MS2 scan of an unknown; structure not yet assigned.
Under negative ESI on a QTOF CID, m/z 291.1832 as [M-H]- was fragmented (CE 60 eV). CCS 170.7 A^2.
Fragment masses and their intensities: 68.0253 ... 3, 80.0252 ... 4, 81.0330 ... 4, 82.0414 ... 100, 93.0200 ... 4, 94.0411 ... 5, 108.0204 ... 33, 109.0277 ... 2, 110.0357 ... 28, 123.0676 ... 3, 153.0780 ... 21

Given [M-H]-, one obtains M = 291.1832 + 1.0073 = 292.1905 Da.
Within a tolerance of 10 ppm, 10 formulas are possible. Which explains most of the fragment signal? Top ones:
C15H24N4O2 +1.9 ppm, 100%
C13H29N2O3P -3.8 ppm, 97%
C10H25ClN8 +4.8 ppm, 91%
Tied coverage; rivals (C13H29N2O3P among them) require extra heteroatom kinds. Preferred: C15H24N4O2, +1.9 ppm, RDBE 6.
How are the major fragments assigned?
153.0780 C6H9N4O-, loss of C9H14O
110.0357 C4H4N3O-, loss of C11H19NO
108.0204 C4H2N3O-, loss of C11H21NO
94.0411 C4H4N3-, loss of C11H19NO2
93.0200 C3HN4-, loss of C12H22O2
82.0414 C3H4N3-, loss of C12H19NO2
81.0330 C5H5O-, loss of C10H18N4O
80.0252 C3H2N3-, loss of C12H21NO2
68.0253 C2H2N3-, loss of C13H21NO2
Fragment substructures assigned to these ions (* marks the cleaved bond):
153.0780 *N1CCOCC1c1nc[nH]n1
110.0357 *OCC(*)c1nc[nH]n1
108.0204 *OCC(*)c1nc[nH]n1
94.0411 *CC(*)c1nc[nH]n1
The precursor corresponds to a C15H24N4O2 species with structure O=C(C1CCCCCCC1)N1CCOCC1c1nc[nH]n1.
